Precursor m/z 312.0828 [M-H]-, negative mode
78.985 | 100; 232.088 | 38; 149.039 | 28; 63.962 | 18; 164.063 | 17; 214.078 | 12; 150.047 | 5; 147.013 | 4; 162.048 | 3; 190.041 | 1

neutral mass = 313.0896
candidate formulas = C13H16FN3O3S (+1.4 ppm), C14H9F2N7 (+4.2 ppm), C15H14F3NO3 (-8.0 ppm); 53 CHNOPSFCl formulas within 10 ppm
formula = C13H16FN3O3S
smiles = O=S(C)(=O)CC(C)C(=O)Nc1nc2cc(F)ccc2n1C
instrument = Bruker timsTOF Pro 2
collision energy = 40 eV
ccs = 169.5
